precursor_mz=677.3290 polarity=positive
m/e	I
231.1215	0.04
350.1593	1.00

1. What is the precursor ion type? [2M+Na]+
2. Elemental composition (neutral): C17H21N5O2
3. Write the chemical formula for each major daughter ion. 350.1593 C17H21N5NaO2+, 231.1215 C10H16N4NaO+
4. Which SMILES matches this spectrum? Cn1cc(NC(=O)C2CCCN(C(=O)Nc3ccccc3)C2)cn1
5. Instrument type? Bruker timsTOF Pro 2
6. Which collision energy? 40 eV
7. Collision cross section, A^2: 246.0
